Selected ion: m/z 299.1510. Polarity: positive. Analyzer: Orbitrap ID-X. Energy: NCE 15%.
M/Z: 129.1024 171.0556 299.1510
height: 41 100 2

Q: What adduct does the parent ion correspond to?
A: [M+H]+
Q: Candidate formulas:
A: C8H20ClFN8O (+1.5 ppm), C16H18N4O2 (+2.5 ppm), C14H23N2O3P (-3.0 ppm), C8H22N6O4S (+4.7 ppm); 14 CHNOPSFCl formulas within 5 ppm
Q: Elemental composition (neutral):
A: C16H18N4O2
Q: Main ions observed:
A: 171.0556 C10H7N2O+, 129.1024 C6H13N2O+
Q: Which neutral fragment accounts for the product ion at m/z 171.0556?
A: C6H12N2O
Q: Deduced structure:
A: O=C(NCC(=O)N1CCCC1)Nc1ccc2cnccc2c1
